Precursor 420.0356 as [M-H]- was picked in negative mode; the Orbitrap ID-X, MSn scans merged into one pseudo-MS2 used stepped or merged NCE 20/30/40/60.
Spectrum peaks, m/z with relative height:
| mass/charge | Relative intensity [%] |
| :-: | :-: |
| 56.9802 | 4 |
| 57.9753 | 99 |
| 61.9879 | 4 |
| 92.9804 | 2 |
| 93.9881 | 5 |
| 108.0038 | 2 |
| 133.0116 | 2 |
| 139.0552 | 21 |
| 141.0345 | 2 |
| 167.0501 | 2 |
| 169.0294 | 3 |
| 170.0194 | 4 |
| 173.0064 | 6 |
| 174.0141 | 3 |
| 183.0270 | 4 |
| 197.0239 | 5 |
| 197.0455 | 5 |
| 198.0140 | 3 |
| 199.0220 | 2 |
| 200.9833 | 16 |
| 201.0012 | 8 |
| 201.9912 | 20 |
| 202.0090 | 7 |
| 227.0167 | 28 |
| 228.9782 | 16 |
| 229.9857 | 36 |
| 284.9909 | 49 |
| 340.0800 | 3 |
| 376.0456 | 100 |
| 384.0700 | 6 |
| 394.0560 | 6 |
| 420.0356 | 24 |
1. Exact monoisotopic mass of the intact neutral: 421.0442
2. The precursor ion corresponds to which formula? C22H14NO4S2-
3. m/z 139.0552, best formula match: C11H7-
4. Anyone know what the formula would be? C22H15NO4S2
5. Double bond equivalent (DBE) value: 16
6. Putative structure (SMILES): O=C(O)c1ccc(-c2ccc(C=C3SC(=S)N(Cc4ccccc4)C3=O)o2)cc1
7. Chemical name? Leukadherin-1
